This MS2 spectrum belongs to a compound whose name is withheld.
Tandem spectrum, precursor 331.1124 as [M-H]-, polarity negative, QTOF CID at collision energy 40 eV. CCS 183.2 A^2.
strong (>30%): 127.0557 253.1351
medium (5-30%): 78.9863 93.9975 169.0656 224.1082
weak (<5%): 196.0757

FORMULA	C17H20N2O3S
SMILES	CS(=O)(=O)N1CCC(NC(=O)c2ccc3ccccc3c2)CC1
